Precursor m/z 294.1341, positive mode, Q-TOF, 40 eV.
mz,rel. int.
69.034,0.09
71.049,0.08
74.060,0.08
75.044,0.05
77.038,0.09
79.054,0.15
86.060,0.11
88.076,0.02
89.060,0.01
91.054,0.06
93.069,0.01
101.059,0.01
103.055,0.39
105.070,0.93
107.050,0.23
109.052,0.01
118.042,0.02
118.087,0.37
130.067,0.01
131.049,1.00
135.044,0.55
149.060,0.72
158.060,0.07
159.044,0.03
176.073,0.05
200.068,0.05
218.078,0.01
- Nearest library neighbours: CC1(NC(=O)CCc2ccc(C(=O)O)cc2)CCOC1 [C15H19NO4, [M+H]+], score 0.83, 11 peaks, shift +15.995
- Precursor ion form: [M+H]+
- What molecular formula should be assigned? C15H19NO5
- Note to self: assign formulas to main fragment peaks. 149.060 C9H9O2+, 135.044 C8H7O2+, 131.049 C9H7O+, 118.087 C5H12NO2+, 107.050 C7H7O+, 105.070 C8H9+, 103.055 C8H7+, 79.054 C6H7+
- List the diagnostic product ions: 77.038 = phenyl
- Can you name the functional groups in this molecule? carboxylic acid; amide; methoxy; benzene ring
- Any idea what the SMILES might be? COC1COCC1NC(=O)CCc1ccc(C(=O)O)cc1
- Library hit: rac-4-(2-{[(3R,4R)-4-methoxyoxolan-3-yl]carbamoyl}ethyl)benzoic acid
